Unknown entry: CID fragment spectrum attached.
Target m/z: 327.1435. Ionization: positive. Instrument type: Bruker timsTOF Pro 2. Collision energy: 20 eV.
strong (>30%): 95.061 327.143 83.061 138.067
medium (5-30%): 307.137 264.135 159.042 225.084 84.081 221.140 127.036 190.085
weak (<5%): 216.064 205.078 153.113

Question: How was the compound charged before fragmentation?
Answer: [M+H]+
Question: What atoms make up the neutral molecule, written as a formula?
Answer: C15H17F3N4O
Question: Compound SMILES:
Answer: CN(Cc1ccc(C(F)(F)F)cc1)C(=O)NCc1cnn(C)c1
